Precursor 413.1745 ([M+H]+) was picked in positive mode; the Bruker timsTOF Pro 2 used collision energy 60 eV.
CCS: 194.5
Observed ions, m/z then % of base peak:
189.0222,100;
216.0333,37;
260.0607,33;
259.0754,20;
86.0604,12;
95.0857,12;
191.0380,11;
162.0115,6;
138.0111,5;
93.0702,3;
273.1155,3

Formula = C22H25ClN4O2
Groups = amide; benzene ring; piperazine; pyrimidine; aryl chloride
Smiles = C1CCC2(CC1)CN(C(=O)c1ccnc(-c3ccc(Cl)cc3)n1)CCN2C(C)=O
